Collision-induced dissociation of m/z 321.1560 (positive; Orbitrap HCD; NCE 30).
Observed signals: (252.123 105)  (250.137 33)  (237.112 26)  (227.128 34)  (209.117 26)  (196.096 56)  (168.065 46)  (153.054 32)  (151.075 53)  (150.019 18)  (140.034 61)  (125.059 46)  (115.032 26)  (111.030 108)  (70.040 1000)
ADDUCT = [M+H]+
FORMULA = C15H20N4O4
SMILES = CCOc1cc(C(=O)Nn2cnnc2)cc(OCC)c1OCC
